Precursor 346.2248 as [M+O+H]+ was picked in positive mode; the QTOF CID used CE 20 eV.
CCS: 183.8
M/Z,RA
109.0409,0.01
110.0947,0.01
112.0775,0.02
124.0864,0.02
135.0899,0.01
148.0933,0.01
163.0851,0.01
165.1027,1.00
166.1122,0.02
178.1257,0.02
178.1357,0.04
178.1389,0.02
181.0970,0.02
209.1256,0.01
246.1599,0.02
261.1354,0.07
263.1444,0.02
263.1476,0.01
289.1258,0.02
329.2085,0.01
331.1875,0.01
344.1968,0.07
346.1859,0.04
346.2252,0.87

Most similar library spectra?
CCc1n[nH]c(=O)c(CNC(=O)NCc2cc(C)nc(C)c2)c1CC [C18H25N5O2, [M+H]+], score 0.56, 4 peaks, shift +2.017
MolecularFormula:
C18H27N5O
Major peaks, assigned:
178.1357 C10H16N3+; 165.1027 C9H13N2O+
Equivalents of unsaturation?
8
Connectivity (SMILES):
Cn1ccnc1C1OCCC1CN1CCC(Cn2cccn2)CC1
